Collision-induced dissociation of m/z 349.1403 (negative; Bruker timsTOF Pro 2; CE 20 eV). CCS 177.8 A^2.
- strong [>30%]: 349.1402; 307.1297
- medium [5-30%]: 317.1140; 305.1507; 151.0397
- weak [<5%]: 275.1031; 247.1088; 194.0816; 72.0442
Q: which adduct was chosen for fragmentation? [M-H]-
Label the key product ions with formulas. 317.1140 C16H17N2O5-, 307.1297 C15H19N2O5-, 305.1507 C16H21N2O4-, 151.0397 C8H7O3-, 72.0442 C3H6NO-
State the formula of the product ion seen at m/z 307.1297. C15H19N2O5-
Which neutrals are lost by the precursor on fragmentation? CH4O (methanol) to 317.1140; C2H2O (ketene) to 307.1297; CO2 (carbon dioxide) to 305.1507
What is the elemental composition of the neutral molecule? C17H22N2O6
Identify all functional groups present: carboxylic acid; amide; methoxy; benzene ring; morpholine
Output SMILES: COc1cccc(C(=O)N2CCOC(CN(CC(=O)O)C(C)=O)C2)c1
Name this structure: 2-(N-{[4-(3-methoxybenzoyl)morpholin-2-yl]methyl}acetamido)acetic acid
